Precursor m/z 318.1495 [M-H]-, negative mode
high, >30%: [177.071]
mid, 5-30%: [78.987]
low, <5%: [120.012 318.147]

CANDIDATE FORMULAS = C13H25N3O4S (+0.6 ppm), C14H21N7S (-3.6 ppm), C19H20F3N (+6.2 ppm); 31 CHNOPSFCl formulas within 10 ppm
FORMULA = C13H25N3O4S
SMILES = CC1(C)OCCC1NC(=O)N1CCCN(S(C)(=O)=O)CC1
INSTRUMENT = Bruker timsTOF Pro 2
COLLISION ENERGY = stepped 20/40/60 eV
CCS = 170.9
